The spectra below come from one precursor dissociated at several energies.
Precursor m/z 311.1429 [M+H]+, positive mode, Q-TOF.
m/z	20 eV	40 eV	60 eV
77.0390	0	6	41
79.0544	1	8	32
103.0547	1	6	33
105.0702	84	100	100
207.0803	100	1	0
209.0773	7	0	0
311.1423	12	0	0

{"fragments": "105.0702 C8H9+, 103.0547 C8H7+, 79.0544 C6H7+, 77.0390 C6H5+", "formula": "C15H22N2O3S", "smiles": "N(C(=O)CN(C)C(C)c1ccccc1)C1CCS(=O)(=O)C1"}
